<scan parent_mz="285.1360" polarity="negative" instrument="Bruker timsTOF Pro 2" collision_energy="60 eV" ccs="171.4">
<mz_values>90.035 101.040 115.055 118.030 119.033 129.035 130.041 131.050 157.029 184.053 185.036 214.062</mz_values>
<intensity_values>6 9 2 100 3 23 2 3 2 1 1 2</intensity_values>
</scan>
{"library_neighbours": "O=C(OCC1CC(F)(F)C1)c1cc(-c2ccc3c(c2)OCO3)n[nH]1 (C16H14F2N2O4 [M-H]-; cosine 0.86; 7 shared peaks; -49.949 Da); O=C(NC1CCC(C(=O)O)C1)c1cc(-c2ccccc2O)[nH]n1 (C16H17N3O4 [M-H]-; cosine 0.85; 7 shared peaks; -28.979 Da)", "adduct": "[M-H]-", "formula": "C15H18N4O2", "smiles": "CC1CN(C(=O)c2cc(-c3ccccc3O)[nH]n2)CCN1", "name": "2-{3-[(3R)-3-methylpiperazine-1-carbonyl]-1H-pyrazol-5-yl}phenol"}
